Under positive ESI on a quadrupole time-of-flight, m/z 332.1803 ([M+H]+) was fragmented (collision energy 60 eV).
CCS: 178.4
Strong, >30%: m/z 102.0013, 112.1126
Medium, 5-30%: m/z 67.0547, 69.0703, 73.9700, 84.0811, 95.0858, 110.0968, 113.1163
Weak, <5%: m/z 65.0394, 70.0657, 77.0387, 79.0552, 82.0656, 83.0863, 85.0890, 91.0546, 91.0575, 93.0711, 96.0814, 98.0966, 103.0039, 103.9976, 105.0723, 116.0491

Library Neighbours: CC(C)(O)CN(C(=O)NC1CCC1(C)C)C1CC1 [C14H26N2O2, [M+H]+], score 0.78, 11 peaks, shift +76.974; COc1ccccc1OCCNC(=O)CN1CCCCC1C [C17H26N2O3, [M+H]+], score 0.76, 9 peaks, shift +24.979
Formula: C18H25N3OS
Diagnostic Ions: 91.0546 = benzyl/tropylium; 70.0657 = pyrrolinium (proline/pyrrolidine immonium)
Rdbe: 8
Groups: tertiary amine, thioether, benzene ring, pyrrolidine
Smiles: CC1CCN(CCSc2nnc(CC(C)c3ccccc3)o2)C1
